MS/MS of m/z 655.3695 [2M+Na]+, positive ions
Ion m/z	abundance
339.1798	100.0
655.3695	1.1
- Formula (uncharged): C17H24N4O2
- Annotate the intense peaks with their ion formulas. 339.1798 C17H24N4NaO2+
- MS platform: Bruker timsTOF Pro 2
- CE: stepped 20/40/60 eV
- CCS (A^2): 254.6
